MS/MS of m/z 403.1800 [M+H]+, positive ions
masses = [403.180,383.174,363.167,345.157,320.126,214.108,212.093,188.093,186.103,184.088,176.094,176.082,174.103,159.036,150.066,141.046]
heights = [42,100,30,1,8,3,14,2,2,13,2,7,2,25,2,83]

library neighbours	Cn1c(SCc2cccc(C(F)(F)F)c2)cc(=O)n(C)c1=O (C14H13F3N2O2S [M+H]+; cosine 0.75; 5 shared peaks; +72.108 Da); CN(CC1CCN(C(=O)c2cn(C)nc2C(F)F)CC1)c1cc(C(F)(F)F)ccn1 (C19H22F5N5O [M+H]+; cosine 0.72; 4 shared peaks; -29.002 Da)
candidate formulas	C18H20F2N8O (-0.2 ppm), C20H23F5N2O (-0.8 ppm), C19H28ClFN2O4 (+1.4 ppm), C12H30N6O5S2 (+2.0 ppm); 60 CHNOPSFCl formulas within 5 ppm
formula	C18H20F2N8O
smiles	Cn1cc(C(=O)N2CC3CN(c4ncnc5c4ncn5C)CC3C2)c(C(F)F)n1
instrument	Orbitrap ID-X
collision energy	NCE 30
